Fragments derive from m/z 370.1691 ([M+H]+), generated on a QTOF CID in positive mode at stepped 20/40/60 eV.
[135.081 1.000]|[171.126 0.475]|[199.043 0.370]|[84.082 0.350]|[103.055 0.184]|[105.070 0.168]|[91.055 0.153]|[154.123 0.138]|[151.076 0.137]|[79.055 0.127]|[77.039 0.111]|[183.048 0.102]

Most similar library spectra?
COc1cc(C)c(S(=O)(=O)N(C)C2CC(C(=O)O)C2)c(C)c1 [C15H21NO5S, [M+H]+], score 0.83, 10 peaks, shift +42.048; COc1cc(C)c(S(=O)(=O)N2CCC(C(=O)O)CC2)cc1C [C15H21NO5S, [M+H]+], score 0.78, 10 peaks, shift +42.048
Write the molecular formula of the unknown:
C18H27NO5S
Best-matching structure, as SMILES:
COc1cc(C)c(S(=O)(=O)N2CC(C)(C)OC3(CCOC3)C2)c(C)c1
Identified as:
9-(4-methoxy-2,6-dimethylbenzenesulfonyl)-7,7-dimethyl-2,6-dioxa-9-azaspiro[4.5]decane
